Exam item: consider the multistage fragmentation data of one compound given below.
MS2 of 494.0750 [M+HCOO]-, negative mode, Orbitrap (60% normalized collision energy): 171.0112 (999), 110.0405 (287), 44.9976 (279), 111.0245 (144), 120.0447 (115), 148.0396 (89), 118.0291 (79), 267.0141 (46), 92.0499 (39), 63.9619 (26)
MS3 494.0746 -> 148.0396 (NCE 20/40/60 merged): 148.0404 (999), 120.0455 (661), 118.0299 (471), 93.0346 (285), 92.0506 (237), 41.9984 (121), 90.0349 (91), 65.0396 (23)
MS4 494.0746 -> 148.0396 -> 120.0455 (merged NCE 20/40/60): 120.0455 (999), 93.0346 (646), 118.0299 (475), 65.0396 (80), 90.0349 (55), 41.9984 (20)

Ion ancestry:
C22H21FNO7S2- -(C14H15FO5S2)-> C8H6NO2- -(CO)-> C7H6NO-
FORMULA: C21H20FNO5S2
SMILES: COc1ccc(S(=O)(=O)C(CNC(=O)COc2ccccc2F)c2cccs2)cc1
